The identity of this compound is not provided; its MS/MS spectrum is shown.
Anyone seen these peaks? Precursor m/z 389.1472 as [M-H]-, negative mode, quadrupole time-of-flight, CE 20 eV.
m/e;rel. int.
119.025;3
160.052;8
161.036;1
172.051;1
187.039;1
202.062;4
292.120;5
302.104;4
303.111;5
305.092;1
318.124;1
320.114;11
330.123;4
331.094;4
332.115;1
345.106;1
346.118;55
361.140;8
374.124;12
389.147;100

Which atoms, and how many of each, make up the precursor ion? C19H17N8O2-. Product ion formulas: 374.124 C18H14N8O2-, 320.114 C17H14N5O2-, 302.104 C17H12N5O-, 292.120 C16H14N5O-, 160.052 C8H6N3O-. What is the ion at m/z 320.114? C17H14N5O2-. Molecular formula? C19H18N8O2. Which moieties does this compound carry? amide; methoxy; benzene ring. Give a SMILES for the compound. n1(-c2cc(NC(=O)c3ccc(-n4cncn4)cc3C)ccc2OC)nnnc1C. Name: N-[4-methoxy-3-(5-methyl-1H-1,2,3,4-tetrazol-1-yl)phenyl]-2-methyl-4-(1H-1,2,4-triazol-1-yl)benzamide.
